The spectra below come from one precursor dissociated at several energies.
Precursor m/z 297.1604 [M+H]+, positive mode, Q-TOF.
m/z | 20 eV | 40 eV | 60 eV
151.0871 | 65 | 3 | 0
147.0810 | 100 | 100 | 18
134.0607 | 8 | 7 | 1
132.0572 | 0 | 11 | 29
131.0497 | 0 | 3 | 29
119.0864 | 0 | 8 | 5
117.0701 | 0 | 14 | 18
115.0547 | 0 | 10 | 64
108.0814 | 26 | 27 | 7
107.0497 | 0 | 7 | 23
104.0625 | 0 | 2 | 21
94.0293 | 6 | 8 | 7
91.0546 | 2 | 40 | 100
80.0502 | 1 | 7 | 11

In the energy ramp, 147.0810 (C10H11O+) starts as the base peak and 91.0546 (C7H7+) ends as it.
formula	C18H20N2O2
smiles	COc1cccc2c1CCC2NC(=O)c1cccn1C1CC1
